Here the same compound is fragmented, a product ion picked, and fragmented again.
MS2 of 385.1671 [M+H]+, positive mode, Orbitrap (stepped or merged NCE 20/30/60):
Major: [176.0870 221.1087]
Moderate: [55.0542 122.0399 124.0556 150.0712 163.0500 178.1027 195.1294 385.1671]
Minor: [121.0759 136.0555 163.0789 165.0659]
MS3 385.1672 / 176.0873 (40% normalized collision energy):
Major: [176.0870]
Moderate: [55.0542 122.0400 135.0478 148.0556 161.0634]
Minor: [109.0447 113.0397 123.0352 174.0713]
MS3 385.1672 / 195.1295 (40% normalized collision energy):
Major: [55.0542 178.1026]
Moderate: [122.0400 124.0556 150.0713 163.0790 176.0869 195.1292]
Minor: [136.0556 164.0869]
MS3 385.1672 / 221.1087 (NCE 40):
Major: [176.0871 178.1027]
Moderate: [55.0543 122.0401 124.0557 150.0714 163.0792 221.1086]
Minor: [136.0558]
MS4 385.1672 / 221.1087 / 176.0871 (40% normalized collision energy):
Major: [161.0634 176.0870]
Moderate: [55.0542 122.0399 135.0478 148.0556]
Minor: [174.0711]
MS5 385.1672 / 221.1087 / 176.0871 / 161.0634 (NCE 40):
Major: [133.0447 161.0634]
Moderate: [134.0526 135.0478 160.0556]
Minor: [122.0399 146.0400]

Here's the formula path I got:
C20H22FN4O3+, minus C9H11N3O3 gives C11H11FN+
C20H22FN4O3+, minus C9H6N2O3 gives C11H16FN2+
C20H22FN4O3+, minus C8H8N2O2 gives C12H14FN2O+, minus CH3NO gives C11H11FN+, minus CH3 gives C10H8FN+
Formula	C20H21FN4O3
Smiles	Cn1c(=O)oc2cc(NC(=O)NCC3CCN(c4ccc(F)cc4)C3)ccc21
Name	1-{[1-(4-fluorophenyl)pyrrolidin-3-yl]methyl}-3-(3-methyl-2-oxo-2,3-dihydro-1,3-benzoxazol-6-yl)urea
